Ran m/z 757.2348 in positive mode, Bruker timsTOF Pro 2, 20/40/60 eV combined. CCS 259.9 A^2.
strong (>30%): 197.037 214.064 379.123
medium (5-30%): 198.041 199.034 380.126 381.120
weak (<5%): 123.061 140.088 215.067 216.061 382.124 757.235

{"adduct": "[2M+H]+", "formula": "C19H20ClFN2O3", "precursor_ion": "C38H41Cl2F2N4O6+", "fragments": "123.061 C8H8F+", "smiles": "c1c(CCNC(=O)NCCc2ccc(F)cc2)cc(Cl)c2c1OCCO2", "name": "1-[2-(8-chloro-2,3-dihydro-1,4-benzodioxin-6-yl)ethyl]-3-[2-(4-fluorophenyl)ethyl]urea"}
